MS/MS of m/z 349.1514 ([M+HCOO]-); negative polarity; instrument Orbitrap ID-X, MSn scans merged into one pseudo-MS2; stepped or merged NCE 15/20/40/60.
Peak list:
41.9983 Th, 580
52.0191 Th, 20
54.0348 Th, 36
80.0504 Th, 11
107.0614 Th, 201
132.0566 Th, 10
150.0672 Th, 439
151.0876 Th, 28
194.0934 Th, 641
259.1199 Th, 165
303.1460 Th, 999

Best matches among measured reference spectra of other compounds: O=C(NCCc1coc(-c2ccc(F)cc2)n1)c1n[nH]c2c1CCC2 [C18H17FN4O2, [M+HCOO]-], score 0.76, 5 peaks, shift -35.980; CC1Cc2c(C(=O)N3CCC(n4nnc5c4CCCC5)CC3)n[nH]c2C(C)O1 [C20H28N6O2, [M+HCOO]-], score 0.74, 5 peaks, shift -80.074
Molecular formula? C15H20N4O3
Which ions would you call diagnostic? 41.9983 = cyanate
Canonical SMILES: Cc1noc(C)c1CNC(=O)c1n[nH]c2c1CC(C)OC2C
